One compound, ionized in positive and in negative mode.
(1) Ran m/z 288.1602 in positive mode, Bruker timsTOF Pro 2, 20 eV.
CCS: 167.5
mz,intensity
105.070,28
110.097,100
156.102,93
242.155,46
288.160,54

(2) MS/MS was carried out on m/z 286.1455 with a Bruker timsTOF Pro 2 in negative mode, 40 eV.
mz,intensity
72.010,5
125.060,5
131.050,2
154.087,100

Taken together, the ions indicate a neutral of 287.1529 from 288.1602 as [M+H]+, 287.1528 from 286.1455 as [M-H]-.
{"formula": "C17H21NO3", "fragments": "from the [M-H]- precursor, 154.087 C8H12NO2-; 125.060 C7H9O2-; 72.010 C2H2NO2-", "smiles": "Cc1ccccc1CC(=O)N1CC2(CCCC2)C1C(=O)O", "name": "2-[2-(2-methylphenyl)acetyl]-2-azaspiro[3.4]octane-1-carboxylic acid"}
